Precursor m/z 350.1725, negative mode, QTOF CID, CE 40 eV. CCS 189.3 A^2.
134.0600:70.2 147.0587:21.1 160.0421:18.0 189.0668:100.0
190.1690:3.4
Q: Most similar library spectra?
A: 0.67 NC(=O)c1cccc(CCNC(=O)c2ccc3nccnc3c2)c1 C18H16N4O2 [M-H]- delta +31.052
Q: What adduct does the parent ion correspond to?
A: [M+HCOO]-
Q: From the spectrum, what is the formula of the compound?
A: C16H23N3O3
Q: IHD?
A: 7
Q: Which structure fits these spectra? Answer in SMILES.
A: CC1CN(C(=O)NCCc2cccc(C(N)=O)c2)CCCO1
Q: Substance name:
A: N-[2-(3-carbamoylphenyl)ethyl]-2-methyl-1,4-oxazepane-4-carboxamide
